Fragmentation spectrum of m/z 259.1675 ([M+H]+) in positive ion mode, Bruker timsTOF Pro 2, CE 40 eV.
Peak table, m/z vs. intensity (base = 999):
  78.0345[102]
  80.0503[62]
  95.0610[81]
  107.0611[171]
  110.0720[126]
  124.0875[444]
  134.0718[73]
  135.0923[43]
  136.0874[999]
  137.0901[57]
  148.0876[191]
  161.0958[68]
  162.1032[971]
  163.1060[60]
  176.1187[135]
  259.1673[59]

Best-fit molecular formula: C13H18N6. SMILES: Cc1cnc(NC2CCc3nnc(C)n3C2)nc1C.
